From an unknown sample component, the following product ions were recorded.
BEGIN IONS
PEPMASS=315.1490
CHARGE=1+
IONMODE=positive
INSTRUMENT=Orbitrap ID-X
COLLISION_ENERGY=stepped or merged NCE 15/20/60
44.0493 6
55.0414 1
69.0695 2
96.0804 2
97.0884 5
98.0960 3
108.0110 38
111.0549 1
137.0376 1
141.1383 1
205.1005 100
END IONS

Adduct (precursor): [M+H]+. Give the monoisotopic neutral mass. 314.1413. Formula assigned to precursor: C13H23N4O3S+. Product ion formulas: 205.1005 C8H17N2O2S+, 108.0110 C2H6NO2S+, 98.0960 C6H12N+, 97.0884 C6H11N+, 44.0493 C2H6N+. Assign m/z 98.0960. C6H12N+. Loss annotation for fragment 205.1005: C5H6N2O. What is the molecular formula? C13H22N4O3S. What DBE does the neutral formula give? 5. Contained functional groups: sulfonamide; piperidine. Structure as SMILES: Cc1ccc(OCC2CCN(S(=O)(=O)N(C)C)CC2)nn1.
